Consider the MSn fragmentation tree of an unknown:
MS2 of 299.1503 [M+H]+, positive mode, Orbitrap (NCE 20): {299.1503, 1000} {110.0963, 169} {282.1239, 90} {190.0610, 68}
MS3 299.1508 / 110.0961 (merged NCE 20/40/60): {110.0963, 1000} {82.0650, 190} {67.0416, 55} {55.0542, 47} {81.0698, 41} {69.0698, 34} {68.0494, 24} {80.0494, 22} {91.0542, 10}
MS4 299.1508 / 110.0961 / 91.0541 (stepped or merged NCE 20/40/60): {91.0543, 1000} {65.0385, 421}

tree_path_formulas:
C16H19N4O2+, minus C9H7N3O2 gives C7H12N+, minus H5N gives C7H7+
formula	C16H18N4O2
smiles	O=C(NC12CCCC1NCC2)c1coc(-c2ccccn2)n1
